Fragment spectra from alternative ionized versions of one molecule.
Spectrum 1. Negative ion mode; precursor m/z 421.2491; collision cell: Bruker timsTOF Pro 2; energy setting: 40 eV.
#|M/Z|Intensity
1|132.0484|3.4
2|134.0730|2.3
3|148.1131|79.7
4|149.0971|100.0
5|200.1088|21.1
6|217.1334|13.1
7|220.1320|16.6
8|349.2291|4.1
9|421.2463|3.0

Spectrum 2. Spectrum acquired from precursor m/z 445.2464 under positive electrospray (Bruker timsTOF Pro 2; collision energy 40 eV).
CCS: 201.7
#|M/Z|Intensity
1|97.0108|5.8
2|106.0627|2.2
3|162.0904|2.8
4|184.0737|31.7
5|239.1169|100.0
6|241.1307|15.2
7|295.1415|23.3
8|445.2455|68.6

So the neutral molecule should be 422.2564 from 421.2491 as [M-H]-, 422.2572 from 445.2464 as [M+Na]+.
Suggest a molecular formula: C26H34N2O3
Peak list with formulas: from the [M-H]- precursor, 349.2291 C23H29N2O-, 217.1334 C13H17N2O-, 200.1088 C13H14NO-, 149.0971 C10H13O-, 148.1131 C10H14N-
Putative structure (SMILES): CC(Oc1cccc(C(C)(C)C)c1)C(=O)N1CCC(C(=O)NCc2ccccc2)CC1
